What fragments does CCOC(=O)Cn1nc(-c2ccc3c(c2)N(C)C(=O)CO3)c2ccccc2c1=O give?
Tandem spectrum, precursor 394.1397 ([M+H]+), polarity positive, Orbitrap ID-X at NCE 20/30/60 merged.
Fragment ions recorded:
m/z|RelativeIntensity
116.0496|7
130.0289|25
204.0532|4
221.0713|4
233.0712|3
235.0867|4
249.0659|3
263.0815|7
278.0928|8
320.1029|100
348.0979|25
394.1401|9
